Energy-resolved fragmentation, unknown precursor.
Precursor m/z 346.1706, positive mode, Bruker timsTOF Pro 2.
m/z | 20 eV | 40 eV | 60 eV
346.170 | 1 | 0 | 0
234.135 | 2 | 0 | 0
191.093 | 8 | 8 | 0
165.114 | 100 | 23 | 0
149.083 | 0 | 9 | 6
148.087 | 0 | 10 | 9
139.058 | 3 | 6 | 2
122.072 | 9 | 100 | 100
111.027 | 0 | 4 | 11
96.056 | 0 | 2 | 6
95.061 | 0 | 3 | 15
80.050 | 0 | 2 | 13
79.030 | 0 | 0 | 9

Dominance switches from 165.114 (C8H13N4+) to 122.072 (C6H8N3+) across the collision energy range.
Adduct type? [M+H]+
What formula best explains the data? C17H23N5OS
Putative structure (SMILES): Cc1ccc(CC(C)NC(=O)N2CCN(c3ncccn3)CC2)s1
